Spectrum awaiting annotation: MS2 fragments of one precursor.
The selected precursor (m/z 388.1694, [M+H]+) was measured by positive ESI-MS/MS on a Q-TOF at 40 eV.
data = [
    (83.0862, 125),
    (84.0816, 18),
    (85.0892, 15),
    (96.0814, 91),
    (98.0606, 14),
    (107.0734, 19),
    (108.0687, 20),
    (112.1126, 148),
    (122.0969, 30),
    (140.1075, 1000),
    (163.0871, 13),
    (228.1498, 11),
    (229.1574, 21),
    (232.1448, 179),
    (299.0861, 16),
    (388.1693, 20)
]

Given [M+H]+, one obtains M = 388.1694 - 1.0073 = 387.1621 Da.
10 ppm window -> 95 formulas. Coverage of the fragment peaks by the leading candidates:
C18H19F2N7O +0.5 ppm, 100%
C20H25N3O3S +1.2 ppm, 100%
C21H18FN7 +3.5 ppm, 100%
C13H19F6N7 +3.9 ppm, 100%
Equally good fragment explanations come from C20H25N3O3S and C21H18FN7. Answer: C20H25N3O3S, with +1.2 ppm error and RDBE 10.
How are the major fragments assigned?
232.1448 C13H18N3O+, loss of C7H8O2S
140.1075 C8H14NO+, loss of C12H12N2O2S
122.0969 C8H12N+, loss of C12H14N2O3S
112.1126 C7H14N+, loss of C13H12N2O3S
96.0814 C6H10N+, loss of C14H16N2O3S
83.0862 C6H11+, loss of C14H15N3O3S
What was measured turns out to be CC1CC(C(=O)Nc2cccc(NS(=O)(=O)c3ccccc3)c2)CCN1C, i.e. C20H25N3O3S.
